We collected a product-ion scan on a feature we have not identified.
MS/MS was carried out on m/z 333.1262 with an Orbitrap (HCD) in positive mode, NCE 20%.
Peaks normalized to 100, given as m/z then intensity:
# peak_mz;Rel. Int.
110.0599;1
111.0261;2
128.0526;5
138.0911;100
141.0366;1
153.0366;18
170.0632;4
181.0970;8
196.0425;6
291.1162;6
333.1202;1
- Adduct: [M+H]+
- Mass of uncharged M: 332.1195
- Annotated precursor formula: C17H21N2O3S+
- m/z 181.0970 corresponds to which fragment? C9H13N2O2+
- Determine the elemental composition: C17H20N2O3S
- What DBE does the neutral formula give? 9
- Top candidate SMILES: CCOc1ccc(NC(=O)NCCc2ccc(C(C)=O)s2)cc1
